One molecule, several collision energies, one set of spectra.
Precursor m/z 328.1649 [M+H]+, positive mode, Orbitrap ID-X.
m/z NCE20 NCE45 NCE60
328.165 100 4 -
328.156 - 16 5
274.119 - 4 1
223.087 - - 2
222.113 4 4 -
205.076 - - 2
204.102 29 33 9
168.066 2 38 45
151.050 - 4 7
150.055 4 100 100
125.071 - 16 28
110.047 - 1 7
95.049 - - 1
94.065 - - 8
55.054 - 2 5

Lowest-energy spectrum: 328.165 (C18H22N3O3+) on top. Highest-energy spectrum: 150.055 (C8H8NO2+) on top.
FRAGMENTS	204.102 C12H14NO2+; 150.055 C8H8NO2+; 125.071 C6H9N2O+
FORMULA	C18H21N3O3
SMILES	C1CC1Cn1c(C)cc(C)c(C(=O)Nc2ccc(OC)nc2)c1=O
